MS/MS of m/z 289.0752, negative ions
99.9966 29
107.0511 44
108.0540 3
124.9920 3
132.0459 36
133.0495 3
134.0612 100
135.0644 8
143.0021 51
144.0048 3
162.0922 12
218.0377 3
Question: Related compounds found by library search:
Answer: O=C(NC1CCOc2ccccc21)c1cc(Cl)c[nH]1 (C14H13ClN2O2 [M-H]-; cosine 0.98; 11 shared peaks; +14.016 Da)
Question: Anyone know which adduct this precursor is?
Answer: [M-H]-
Question: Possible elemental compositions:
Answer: C15H15ClN2O2 (+0.9 ppm), C10H20F2O3S2 (+1.0 ppm), C9H10N10S (+4.9 ppm), C8H17F3N4S2 (-7.6 ppm); 50 CHNOPSFCl formulas within 10 ppm
Question: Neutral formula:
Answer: C15H15ClN2O2
Question: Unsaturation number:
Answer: 9
Question: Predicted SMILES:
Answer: Cc1cccc2c1OCCC2NC(=O)c1cc(Cl)c[nH]1
Question: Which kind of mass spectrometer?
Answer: Bruker timsTOF Pro 2
Question: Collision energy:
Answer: 40 eV
Question: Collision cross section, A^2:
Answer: 173.5
